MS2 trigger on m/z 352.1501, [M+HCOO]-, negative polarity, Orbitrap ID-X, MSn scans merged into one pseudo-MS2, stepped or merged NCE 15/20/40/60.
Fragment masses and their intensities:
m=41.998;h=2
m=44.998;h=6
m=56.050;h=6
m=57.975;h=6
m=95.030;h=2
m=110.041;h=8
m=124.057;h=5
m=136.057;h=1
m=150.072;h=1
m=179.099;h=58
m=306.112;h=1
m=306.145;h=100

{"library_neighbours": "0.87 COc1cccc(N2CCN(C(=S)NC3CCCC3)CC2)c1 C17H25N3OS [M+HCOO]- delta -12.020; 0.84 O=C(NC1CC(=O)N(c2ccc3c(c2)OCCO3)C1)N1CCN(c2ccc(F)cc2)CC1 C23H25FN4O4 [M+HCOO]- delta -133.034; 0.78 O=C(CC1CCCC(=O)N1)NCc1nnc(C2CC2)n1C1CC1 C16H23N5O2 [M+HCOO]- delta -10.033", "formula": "C16H22FN3S", "precursor_ion": "C17H23FN3O2S-", "fragments": "306.145 C16H21FN3S-, 179.099 C10H12FN2-, 124.057 C7H7FN-, 110.041 C6H5FN-, 57.975 CNS-, 56.050 C3H6N-", "neutral_losses": "CH2O2 (formic acid from the adduct) to 306.145", "groups": "aniline nitrogen; benzene ring; piperazine; aryl fluoride", "smiles": "Fc1ccc(N2CCN(C(=S)NC3CCCC3)CC2)cc1"}
